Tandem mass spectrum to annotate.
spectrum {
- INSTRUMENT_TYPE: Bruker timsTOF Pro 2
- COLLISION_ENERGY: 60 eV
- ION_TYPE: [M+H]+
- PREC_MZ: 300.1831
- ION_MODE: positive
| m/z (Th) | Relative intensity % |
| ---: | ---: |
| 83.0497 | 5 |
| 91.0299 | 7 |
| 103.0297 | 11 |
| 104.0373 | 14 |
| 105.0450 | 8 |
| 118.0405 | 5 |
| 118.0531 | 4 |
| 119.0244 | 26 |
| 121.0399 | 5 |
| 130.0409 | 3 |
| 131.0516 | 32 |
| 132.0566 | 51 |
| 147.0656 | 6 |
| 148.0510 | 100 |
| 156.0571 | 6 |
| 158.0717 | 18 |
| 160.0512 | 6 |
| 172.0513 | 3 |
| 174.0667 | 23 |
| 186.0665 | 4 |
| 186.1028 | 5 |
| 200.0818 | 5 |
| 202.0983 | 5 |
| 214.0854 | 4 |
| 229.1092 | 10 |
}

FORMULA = C16H21N5O
SMILES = CC1(c2nc(-c3ccc(N4CCC(N)CC4)nc3)no2)CC1
